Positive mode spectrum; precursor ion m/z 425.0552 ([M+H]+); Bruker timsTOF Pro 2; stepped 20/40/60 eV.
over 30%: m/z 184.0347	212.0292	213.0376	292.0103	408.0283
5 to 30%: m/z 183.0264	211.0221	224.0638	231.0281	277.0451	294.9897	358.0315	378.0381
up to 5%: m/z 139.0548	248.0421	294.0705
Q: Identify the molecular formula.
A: C17H14F2N4O3S2
Q: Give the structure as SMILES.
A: c1c(NC(=O)c2ccccc2Sc2ccc(S(N)(=O)=O)cc2)cnn1C(F)F
